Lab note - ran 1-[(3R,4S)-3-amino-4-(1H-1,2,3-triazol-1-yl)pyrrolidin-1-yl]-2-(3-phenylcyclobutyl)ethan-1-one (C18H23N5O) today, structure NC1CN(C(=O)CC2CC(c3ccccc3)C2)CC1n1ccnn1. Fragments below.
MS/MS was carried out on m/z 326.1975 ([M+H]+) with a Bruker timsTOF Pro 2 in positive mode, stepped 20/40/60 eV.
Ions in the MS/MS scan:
picco 68.0498: 4
picco 83.0611: 7
picco 85.0767: 55
picco 91.0548: 46
picco 97.0764: 9
picco 109.0768: 4
picco 126.1034: 43
picco 154.1096: 11
picco 194.1294: 5
picco 257.1658: 34
picco 298.1919: 12
picco 326.1977: 100
CCS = 171.9
